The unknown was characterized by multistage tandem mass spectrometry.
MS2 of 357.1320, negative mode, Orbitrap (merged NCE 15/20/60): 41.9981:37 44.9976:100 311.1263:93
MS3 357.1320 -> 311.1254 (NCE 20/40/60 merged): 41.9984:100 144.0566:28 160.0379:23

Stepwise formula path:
C16H17N6O4- -(CH2O2)-> C15H15N6O2-
Precursor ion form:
[M+HCOO]-
Assigned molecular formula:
C15H16N6O2
Assigned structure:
O=C1NCCN1C(=O)N1CC(n2cc(-c3ccccc3)nn2)C1
